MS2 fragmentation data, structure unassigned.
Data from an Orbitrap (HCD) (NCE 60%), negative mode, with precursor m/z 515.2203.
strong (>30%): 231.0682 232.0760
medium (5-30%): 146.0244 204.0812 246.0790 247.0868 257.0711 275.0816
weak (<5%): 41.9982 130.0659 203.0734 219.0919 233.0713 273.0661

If [M-H]- is correct, the neutral compound is 515.2203 + 1.0073 = 516.2276 Da.
Candidate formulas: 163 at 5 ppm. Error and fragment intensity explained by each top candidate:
C23H30ClFN10O -0.2 ppm, 100%
C22H30FN10O2P +0.2 ppm, 100%
C24H33F4N4O2P -0.3 ppm, 100%
C31H28N6O2 +0.4 ppm, 100%
C20H33FN8O5S -0.6 ppm, 100%
Tied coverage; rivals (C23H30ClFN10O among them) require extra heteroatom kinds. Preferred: C31H28N6O2, +0.4 ppm, RDBE 21.
Reading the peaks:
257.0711 C17H9N2O-, loss of C14H18N4O
247.0868 C16H11N2O-, loss of C15H16N4O
232.0760 C16H10NO-, loss of C15H17N5O
204.0812 C15H10N-, loss of C16H17N5O2
146.0244 C8H4NO2-, loss of C23H23N5
Structure: Cn1cnc(Cn2ccc3ccc(CNCc4[nH]c5ccccc5c4C4NC(=O)c5ccc(O)cc54)cc32)c1 (C31H28N6O2).
